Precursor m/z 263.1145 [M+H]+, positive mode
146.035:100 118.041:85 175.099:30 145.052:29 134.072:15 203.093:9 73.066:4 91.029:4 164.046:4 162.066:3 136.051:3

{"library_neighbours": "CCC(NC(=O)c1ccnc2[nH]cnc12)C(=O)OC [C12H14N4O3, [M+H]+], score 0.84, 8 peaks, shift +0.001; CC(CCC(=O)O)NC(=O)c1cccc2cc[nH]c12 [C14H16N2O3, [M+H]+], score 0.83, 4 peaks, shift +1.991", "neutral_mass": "262.1066", "candidate_formulas": "C12H14N4O3 (+2.4 ppm), C10H11FN8 (-7.0 ppm), C12H17ClF2N2 (+9.1 ppm); 16 CHNOPSFCl formulas within 10 ppm", "formula": "C12H14N4O3", "fragments": "203.093 C10H11N4O+, 175.099 C9H11N4+, 146.035 C7H4N3O+, 145.052 C7H5N4+, 118.041 C6H4N3+", "rdbe": "8", "groups": "ester; amide; methoxy; pyridine; imidazole", "name": "methyl 2-({3H-imidazo[4,5-b]pyridin-7-yl}formamido)-2-methylpropanoate", "smiles": "COC(=O)C(C)(C)NC(=O)c1ccnc2[nH]cnc12", "instrument": "Bruker timsTOF Pro 2", "collision_energy": "40 eV", "ccs": "161.2"}
